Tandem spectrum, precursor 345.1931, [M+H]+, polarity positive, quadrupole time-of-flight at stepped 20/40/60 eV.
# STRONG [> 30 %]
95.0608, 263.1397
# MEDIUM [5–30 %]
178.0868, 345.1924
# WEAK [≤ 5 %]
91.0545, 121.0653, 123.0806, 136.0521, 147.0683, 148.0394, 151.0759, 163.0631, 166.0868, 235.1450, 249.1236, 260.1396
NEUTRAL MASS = 344.1848
FORMULA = C18H24N4O3
GROUPS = lactam; methoxy; tertiary amine; benzene ring; pyrazole
SMILES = COc1cc(OC)cc(N2CCC(N(C)Cc3cnn(C)c3)C2=O)c1
